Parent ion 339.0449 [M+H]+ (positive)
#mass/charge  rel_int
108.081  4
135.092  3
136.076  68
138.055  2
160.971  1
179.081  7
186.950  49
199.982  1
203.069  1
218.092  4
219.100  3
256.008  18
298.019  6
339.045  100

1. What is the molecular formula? C13H15BrN4O2
2. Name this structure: 5-[1-(4-BROMO-1-METHYL-1H-PYRAZOLE-5-CARBONYL)PYRROLIDIN-2-YL]-3-METHYL-1,2-OXAZOLE
3. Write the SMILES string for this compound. C1CC(c2cc(C)no2)N(C(=O)c2c(Br)cnn2C)C1
4. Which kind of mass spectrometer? Orbitrap ID-X
5. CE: NCE 20%
